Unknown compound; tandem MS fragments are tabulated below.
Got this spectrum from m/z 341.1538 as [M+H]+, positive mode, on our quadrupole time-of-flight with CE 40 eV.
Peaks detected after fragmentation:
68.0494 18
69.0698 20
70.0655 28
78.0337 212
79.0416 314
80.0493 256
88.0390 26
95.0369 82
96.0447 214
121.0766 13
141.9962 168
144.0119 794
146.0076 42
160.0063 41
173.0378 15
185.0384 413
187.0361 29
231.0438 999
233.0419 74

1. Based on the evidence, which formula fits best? C16H24N2O4S
2. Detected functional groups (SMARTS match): ester, sulfonamide, pyridine, long alkyl chain
3. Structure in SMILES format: CN(CC(=O)OC1CCCCCCC1)S(=O)(=O)c1cccnc1
